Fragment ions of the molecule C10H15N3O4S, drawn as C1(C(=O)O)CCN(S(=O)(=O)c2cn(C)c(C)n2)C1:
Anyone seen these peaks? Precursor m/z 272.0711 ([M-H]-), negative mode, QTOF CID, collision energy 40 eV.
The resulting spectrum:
**s, over 30%** 174.034 [C5H8N3O2S-]
**m, 5 to 30%** 159.022 [C5H7N2O2S-], 122.072, 95.061 [C5H7N2-]
**w, up to 5%** 228.080 [C9H14N3O2S-], 186.033 [C6H8N3O2S-], 165.995, 79.981 [H2NO2S-]
CCS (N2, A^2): 164.4
